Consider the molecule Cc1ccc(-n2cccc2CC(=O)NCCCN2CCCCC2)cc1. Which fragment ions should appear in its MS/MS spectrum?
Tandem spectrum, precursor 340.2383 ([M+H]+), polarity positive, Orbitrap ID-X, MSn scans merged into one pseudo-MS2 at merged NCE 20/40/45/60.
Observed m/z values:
[91.054, 9%] [C7H7+]
[127.054, 9%] [C10H7+]
[128.062, 27%]
[145.065, 8%]
[154.065, 88%] [C11H8N+]
[155.060, 10%]
[155.073, 50%] [C11H9N+]
[169.134, 9%] [C9H17N2O+]
[170.096, 100%] [C12H12N+]
[198.091, 35%] [C13H12NO+]
[255.149, 20%] [C16H19N2O+]
[340.238, 8%] [C21H30N3O+]
